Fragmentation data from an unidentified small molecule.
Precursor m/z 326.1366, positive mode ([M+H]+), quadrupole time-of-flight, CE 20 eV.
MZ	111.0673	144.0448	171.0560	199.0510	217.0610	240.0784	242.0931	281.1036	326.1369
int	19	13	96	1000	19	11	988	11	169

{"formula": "C15H15N7O2", "smiles": "CC(NC(=O)c1cnc(Oc2ccccc2)cn1)c1nnnn1C"}
